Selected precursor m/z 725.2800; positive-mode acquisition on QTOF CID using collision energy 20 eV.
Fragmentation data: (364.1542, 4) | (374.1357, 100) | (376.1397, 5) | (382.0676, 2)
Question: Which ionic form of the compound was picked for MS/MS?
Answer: [2M+Na]+
Question: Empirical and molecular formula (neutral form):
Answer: C21H21NO4
